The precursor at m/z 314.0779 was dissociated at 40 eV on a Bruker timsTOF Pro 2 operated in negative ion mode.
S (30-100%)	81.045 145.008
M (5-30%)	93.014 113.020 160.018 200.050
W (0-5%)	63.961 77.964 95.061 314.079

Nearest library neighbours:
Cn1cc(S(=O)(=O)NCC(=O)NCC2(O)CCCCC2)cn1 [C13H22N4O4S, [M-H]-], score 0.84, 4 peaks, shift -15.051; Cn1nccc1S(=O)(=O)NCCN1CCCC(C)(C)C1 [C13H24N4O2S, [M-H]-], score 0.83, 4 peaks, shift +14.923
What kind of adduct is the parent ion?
[M-H]-
Molecular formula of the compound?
C13H15F2N3O2S
Fragment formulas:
145.008 C4H5N2O2S-, 113.020 C6H3F2-, 81.045 C4H5N2-
Elucidated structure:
Cn1nccc1S(=O)(=O)NC(C)(C)c1ccc(F)c(F)c1
